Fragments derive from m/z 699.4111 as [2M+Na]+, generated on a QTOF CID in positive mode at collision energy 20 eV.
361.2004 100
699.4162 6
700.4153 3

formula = C20H26N4O
precursor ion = C40H52N8NaO2+
